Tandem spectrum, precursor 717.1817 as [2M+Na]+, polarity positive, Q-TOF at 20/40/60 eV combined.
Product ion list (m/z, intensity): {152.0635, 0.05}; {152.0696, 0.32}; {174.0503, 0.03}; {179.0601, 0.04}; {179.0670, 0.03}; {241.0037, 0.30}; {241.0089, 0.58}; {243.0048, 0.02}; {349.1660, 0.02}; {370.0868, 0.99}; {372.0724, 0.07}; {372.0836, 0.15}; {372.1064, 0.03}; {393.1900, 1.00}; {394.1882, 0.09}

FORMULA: C13H21N3O4S2
PRECURSOR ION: C26H42N6NaO8S4+
FRAGMENTS: 370.0868 C13H21N3NaO4S2+
SMILES: CCc1cnc(CCNS(=O)(=O)N2CCC(C(=O)O)CC2)s1
